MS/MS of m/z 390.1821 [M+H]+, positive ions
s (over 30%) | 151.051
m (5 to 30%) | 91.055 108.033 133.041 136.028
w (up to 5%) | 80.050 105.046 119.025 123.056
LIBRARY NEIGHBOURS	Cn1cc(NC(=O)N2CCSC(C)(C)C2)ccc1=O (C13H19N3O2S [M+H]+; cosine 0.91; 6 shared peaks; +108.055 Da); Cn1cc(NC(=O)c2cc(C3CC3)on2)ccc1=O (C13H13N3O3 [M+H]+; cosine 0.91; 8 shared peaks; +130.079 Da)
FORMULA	C23H23N3O3
FRAGMENTS	151.051 C7H7N2O2+; 136.028 C6H4N2O2+; 133.041 C7H5N2O+; 108.033 C5H4N2O+; 105.046 C6H5N2+; 91.055 C7H7+
DIAGNOSTIC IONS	91.055 = benzyl/tropylium
SMILES	Cn1cc(NC(=O)C(=O)NC(CCc2ccccc2)c2ccccc2)ccc1=O
INSTRUMENT	Bruker timsTOF Pro 2
COLLISION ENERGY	60 eV
CCS	207.7
